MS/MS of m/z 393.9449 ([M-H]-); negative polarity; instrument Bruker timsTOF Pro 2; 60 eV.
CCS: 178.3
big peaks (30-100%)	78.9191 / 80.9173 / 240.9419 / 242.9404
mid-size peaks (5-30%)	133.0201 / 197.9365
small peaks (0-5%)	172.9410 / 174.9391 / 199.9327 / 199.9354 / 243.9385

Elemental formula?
C15H8BrF2N3OS
Structure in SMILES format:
O=C(Nc1nc(-c2ccc(F)cc2)ns1)c1cc(F)cc(Br)c1
